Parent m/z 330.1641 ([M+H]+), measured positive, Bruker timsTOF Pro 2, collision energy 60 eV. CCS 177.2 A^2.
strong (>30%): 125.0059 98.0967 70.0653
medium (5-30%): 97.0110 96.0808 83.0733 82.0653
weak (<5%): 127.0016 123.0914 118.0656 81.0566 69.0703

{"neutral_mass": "329.1562", "precursor_ion": "C18H24N3OS+", "fragments": "125.0059 C6H5OS+; 98.0967 C6H12N+; 97.0110 C5H5S+; 96.0808 C6H10N+; 83.0733 C5H9N+; 82.0653 C5H8N+; 70.0653 C4H8N+", "formula": "C18H23N3OS", "rdbe": "9", "groups": "amide; tertiary amine; aniline nitrogen; benzene ring; piperidine; thiophene", "smiles": "Cc1ccc(C(=O)Nc2ccccc2NC2CCN(C)CC2)s1"}
